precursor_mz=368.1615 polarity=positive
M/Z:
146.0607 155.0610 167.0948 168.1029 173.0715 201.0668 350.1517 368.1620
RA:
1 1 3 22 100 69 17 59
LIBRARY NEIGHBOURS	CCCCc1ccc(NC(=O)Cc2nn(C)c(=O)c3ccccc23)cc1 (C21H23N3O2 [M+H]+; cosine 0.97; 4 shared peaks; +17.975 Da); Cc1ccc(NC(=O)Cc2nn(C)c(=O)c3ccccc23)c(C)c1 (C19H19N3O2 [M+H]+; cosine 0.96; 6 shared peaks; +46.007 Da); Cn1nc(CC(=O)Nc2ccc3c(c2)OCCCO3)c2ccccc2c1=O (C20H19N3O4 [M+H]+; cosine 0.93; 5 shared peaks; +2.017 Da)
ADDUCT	[M+H]+
CANDIDATE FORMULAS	C20H21N3O4 (+2.8 ppm), C20H22ClN5 (-5.9 ppm), C21H22FN3S (+6.5 ppm), C18H20F3N3O2 (+9.4 ppm); 72 CHNOPSFCl formulas within 10 ppm
FORMULA	C20H21N3O4
RDBE	12
SMILES	COc1cc(C)c(NC(=O)Cc2nn(C)c(=O)c3ccccc23)cc1OC
NAME	N-(4,5-dimethoxy-2-methylphenyl)-2-(3-methyl-4-oxo-3,4-dihydrophthalazin-1-yl)acetamide
INSTRUMENT	Bruker timsTOF Pro 2
COLLISION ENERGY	20 eV
CCS	191.5
